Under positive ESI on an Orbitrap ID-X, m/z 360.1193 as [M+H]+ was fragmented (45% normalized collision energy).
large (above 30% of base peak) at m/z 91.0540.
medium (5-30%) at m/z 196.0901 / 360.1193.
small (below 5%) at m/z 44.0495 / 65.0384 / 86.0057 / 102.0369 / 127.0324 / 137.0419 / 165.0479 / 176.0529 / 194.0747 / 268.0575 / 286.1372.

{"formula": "C18H21N3OS2", "smiles": "O=C(CSCc1ccccc1)N1CC2CN(c3nccs3)CC2C1"}
